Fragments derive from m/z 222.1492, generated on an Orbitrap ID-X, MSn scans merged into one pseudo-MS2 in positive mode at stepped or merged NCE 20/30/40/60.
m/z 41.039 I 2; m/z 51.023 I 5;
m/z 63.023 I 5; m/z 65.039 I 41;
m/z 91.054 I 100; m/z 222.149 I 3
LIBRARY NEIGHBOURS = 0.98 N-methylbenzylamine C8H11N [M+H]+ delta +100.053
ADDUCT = [M+H]+
NEUTRAL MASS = 221.1416
CANDIDATE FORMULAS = C6H19N7S (-1.5 ppm), C13H19NO2 (+1.6 ppm), C10H20FNO3 (-3.6 ppm)
FORMULA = C13H19NO2
PRECURSOR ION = C13H20NO2+
FRAGMENTS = 91.054 C7H7+; 65.039 C5H5+; 63.023 C5H3+; 51.023 C4H3+
NAME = RIPA-56
SMILES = CCC(C)(C)C(=O)N(O)Cc1ccccc1
